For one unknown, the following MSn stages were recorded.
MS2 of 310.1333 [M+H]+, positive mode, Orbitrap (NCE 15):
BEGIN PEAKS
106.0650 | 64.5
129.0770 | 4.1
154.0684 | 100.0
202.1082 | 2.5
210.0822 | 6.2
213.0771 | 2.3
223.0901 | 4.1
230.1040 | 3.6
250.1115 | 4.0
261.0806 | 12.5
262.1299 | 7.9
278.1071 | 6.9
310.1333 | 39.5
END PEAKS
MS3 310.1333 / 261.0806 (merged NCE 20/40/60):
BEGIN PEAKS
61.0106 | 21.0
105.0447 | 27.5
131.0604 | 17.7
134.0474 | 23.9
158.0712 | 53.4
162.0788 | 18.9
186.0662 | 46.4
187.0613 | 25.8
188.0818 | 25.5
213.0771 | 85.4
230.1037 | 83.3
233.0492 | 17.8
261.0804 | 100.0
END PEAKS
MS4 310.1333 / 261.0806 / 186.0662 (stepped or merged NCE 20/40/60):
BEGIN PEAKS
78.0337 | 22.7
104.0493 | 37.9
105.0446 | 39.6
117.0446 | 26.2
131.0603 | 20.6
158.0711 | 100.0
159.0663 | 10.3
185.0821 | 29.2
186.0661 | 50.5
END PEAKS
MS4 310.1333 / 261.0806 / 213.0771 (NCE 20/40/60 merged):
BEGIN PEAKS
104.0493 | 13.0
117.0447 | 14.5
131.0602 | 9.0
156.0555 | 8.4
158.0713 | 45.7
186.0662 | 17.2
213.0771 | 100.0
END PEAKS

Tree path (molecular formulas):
C13H20N5O2S+, minus CH7NO gives C12H13N4OS+, minus CH4S gives C11H9N4O+
- Formula: C13H19N5O2S
- Best-matching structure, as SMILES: COCc1nc(NC(=O)C(CCSC)n2cccc2)n[nH]1
